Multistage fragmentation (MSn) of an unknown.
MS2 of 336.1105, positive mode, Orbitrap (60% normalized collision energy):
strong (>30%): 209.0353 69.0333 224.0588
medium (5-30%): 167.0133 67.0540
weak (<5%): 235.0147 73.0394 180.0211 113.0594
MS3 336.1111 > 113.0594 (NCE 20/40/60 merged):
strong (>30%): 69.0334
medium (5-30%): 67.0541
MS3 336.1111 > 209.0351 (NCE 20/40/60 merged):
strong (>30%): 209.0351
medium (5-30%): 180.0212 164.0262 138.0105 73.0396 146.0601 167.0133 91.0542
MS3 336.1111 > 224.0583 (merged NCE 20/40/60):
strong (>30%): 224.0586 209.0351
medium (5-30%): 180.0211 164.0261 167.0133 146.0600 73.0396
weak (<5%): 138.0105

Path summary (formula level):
C16H19ClN3O3+ -(C10H10ClN3O)-> C6H9O2+
C16H19ClN3O3+ -(C4H14ClNO)-> C12H5N2O2+
C16H19ClN3O3+ -(C6H8O2)-> C10H11ClN3O+
Adduct	[M+H]+
Formula	C16H18ClN3O3
Smiles	c1(-c2cc(Cl)ccc2OC)cc(NC(=O)CC2CCOC2)n[nH]1
